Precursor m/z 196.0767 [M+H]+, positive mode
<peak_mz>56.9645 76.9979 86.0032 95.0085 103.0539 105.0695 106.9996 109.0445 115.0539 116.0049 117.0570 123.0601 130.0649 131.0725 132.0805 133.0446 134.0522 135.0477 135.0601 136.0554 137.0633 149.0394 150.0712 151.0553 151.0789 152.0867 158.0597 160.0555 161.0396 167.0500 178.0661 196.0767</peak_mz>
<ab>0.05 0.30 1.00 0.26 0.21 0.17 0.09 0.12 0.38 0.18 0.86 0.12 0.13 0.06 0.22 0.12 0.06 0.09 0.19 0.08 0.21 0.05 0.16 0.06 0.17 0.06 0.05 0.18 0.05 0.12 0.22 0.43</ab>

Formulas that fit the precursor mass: C10H10FNO2 (-0.7 ppm), C5H11ClFN5 (+3.7 ppm). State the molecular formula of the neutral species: C10H10FNO2. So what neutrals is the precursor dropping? H2O (water) to 178.0661. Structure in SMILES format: O=C(O)c1c(F)ccc2c1CNCC2. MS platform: Orbitrap ID-X. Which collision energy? NCE 45%.
